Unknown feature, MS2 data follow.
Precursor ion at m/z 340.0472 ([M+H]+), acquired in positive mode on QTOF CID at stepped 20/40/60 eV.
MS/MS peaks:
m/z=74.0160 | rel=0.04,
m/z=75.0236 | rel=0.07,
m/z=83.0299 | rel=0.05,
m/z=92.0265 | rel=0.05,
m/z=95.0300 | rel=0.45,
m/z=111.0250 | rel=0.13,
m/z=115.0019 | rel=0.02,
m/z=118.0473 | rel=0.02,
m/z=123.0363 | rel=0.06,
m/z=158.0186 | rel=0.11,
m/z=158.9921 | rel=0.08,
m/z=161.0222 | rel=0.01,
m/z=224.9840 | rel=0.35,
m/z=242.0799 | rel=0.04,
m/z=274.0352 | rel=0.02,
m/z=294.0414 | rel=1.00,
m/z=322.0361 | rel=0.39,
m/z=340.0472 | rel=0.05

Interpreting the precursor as [M+H]+ gives M = 340.0472 - 1.0073, i.e. 339.0399 Da.
Taking C12H12F3NO5S from the 102 candidates at 10 ppm (+3.2 ppm error, RDBE 6).
What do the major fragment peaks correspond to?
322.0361 C12H11F3NO4S+, loss of water (H2O)
294.0414 C11H11F3NO3S+, loss of formic acid (or H2O + CO) (CH2O2)
224.9840 C7H4F3O3S+, loss of C5H9NO2
123.0363 C3H9NO2S+, loss of C9H4F3O3
The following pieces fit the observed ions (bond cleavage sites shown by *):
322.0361 *C(=O)C1CCN(S(=O)(=O)c2ccccc2OC(F)(F)F)C1
294.0414 *C1CCN(S(=O)(=O)c2ccccc2OC(F)(F)F)C1
224.9840 *S(=O)(=O)c1ccccc1OC(F)(F)F
It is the C12H12F3NO5S compound drawn as C1C(C(=O)O)CCN1S(=O)(=O)c1ccccc1OC(F)(F)F.
Note: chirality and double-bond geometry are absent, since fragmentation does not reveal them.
